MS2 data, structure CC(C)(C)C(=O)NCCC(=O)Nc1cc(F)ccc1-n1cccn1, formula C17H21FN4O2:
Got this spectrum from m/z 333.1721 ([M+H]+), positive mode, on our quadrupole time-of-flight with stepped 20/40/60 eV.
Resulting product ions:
(72.0446,4) C3H6NO+, (85.0649,6) C5H9O+, (102.0915,3) C5H12NO+, (114.0918,14) C6H12NO+, (151.0673,3) C8H8FN2+, (156.1028,100) C8H14NO2+, (178.0783,10) C9H9FN3+
